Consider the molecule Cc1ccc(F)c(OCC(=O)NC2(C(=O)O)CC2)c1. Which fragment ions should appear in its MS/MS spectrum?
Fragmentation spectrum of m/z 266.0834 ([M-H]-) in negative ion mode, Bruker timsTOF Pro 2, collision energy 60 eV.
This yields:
strong (>30%): 125.041 [C7H6FO-]
medium (5-30%): 105.034 [C7H5O-] 89.039 [C7H5-]
weak (<5%): 100.040 [C4H6NO2-]
Ion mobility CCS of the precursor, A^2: 160.4
